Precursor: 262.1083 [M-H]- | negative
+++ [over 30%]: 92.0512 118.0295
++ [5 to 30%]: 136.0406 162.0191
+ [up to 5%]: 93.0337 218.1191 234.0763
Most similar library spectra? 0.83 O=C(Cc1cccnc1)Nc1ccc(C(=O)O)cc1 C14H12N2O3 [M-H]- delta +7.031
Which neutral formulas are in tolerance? C14H17NO4 (-0.7 ppm), C9H18ClN5O2 (+2.6 ppm), C7H17N7O2S (-3.3 ppm); 15 CHNOPSFCl formulas within 10 ppm
Identify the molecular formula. C14H17NO4
Write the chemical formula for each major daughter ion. 234.0763 C12H12NO4-, 162.0191 C8H4NO3-, 136.0406 C7H6NO2-, 118.0295 C7H4NO-, 93.0337 C6H5O-, 92.0512 C6H6N-
Sum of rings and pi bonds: 7
Proposed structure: COC1(CC(=O)Nc2ccc(C(=O)O)cc2)CCC1
Instrument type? Bruker timsTOF Pro 2
CE: 40 eV
Collision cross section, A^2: 162.9
